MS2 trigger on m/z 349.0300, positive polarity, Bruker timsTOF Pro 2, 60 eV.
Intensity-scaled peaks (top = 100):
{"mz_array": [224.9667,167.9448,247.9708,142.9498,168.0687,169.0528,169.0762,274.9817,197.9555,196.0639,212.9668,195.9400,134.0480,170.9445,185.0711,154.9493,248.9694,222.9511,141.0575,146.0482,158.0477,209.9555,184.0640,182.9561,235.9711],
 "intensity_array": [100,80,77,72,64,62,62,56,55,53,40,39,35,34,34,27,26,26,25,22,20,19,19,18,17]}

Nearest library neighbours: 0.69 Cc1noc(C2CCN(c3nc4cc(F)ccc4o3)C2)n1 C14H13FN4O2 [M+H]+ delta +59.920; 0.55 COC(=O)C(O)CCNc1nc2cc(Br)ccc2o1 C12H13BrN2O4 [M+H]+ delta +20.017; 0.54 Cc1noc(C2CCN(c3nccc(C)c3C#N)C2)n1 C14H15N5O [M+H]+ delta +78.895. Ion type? [M+H]+. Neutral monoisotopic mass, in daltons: 348.0222. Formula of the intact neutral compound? C14H13BrN4O2. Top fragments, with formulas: 247.9708 C11H7BrNO+; 224.9667 C8H6BrN2O+; 212.9668 C7H6BrN2O+; 197.9555 C7H5BrNO+; 195.9400 C7H3BrNO+; 169.0762 C11H9N2+; 168.0687 C11H8N2+; 167.9448 C6H3BrN+. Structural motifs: benzene ring; pyrrolidine; aryl bromide. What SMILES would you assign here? Cc1noc(C2CCN(c3nc4cc(Br)ccc4o3)C2)n1.
